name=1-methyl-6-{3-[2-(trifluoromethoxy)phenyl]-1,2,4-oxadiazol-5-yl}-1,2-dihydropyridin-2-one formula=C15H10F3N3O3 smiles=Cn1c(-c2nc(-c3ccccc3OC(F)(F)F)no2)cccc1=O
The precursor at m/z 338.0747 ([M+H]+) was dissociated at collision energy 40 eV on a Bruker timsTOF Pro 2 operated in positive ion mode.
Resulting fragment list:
LARGE (> 30 %):
108.045 [C6H6NO+], 109.053 [C6H7NO+], 81.058 [C5H7N+]
MEDIUM (5–30 %):
80.050, 94.029 [C5H4NO+], 151.051, 136.040, 237.054, 135.056, 209.059, 163.031, 183.056, 135.036, 338.075 [C15H11F3N3O3+], 310.081 [C14H11F3N3O2+], 181.064
